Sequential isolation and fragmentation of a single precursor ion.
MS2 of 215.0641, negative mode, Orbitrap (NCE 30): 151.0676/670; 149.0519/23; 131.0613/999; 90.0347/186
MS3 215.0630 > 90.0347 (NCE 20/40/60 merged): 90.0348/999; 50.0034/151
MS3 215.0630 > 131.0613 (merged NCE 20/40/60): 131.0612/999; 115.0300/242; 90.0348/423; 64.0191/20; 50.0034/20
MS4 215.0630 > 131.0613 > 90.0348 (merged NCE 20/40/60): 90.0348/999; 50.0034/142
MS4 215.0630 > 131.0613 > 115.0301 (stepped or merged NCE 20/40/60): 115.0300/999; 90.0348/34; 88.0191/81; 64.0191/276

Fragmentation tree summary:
C9H9F2N2O2- -(C3H5F2NO2)-> C6H4N-
C9H9F2N2O2- -(CH2F2O2)-> C8H7N2- -(C2H3N)-> C6H4N-
C9H9F2N2O2- -(CH2F2O2)-> C8H7N2- -(CH4)-> C7H3N2-
Q: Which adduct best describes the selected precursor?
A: [M-H]-
Q: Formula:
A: C9H10F2N2O2
Q: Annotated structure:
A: O=C(O)Cn1nc(C(F)F)c2c1CCC2
